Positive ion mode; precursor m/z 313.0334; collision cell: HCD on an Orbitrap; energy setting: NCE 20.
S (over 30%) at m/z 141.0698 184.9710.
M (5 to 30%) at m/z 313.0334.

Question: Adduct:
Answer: [M+H]+
Question: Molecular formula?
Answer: C16H13BrN2
Question: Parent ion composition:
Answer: C16H14BrN2+
Question: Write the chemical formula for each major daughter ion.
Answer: 184.9710 C6H6BrN2+, 141.0698 C11H9+
Question: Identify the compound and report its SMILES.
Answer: Brc1ccc(NCc2cccc3ccccc23)nc1
